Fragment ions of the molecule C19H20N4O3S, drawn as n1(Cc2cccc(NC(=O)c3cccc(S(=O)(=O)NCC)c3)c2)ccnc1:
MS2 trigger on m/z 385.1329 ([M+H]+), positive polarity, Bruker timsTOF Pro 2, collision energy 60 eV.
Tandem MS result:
132.045;0.345 "C8H6NO+"
152.063;0.282
165.071;1.000
167.074;0.430
170.061;0.778
180.081;0.273 "C13H10N+"
184.076;0.803
190.065;0.527 "C14H8N+"
191.072;0.333
192.081;0.331 "C14H10N+"
195.069;0.815
Ion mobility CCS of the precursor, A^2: 182.8
